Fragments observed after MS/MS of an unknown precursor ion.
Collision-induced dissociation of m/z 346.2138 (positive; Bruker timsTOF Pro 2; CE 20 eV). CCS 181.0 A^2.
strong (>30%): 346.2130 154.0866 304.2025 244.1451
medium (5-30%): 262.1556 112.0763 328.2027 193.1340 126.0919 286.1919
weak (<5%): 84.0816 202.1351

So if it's [M+H]+, the molecule itself is 346.2138 - 1.0073 = 345.2065 Da.
At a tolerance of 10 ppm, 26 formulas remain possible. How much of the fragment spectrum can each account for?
C16H28FN3O4 +0.4 ppm, 75%
C12H27N9OS +1.7 ppm, 81%
C19H27N3O3 +3.7 ppm, 100%
C13H28N7O2P +6.7 ppm, 99%
C12H24FN9O2 +8.2 ppm, 100%
Result: C19H27N3O3 (+3.7 ppm, RDBE 8). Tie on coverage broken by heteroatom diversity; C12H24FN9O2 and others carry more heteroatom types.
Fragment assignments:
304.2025 C17H26N3O2+, loss of ketene (C2H2O)
262.1556 C14H20N3O2+, loss of C5H8O
244.1451 C14H18N3O+, loss of C5H10O2
154.0866 C8H12NO2+, loss of C11H16N2O
112.0763 C6H10NO+, loss of C13H18N2O2
Substructures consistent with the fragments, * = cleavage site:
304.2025 *N1CCCC(C(=O)Nc2cccc(NC(=O)C(C)(C)C)c2)C1
262.1556 *Nc1cccc(NC(=O)C2CCCN(C(C)=O)C2)c1
154.0866 *C(=O)C1CCCN(C(C)=O)C1
These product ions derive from CC(=O)N1CCCC(C(=O)Nc2cccc(NC(=O)C(C)(C)C)c2)C1, molecular formula C19H27N3O3.
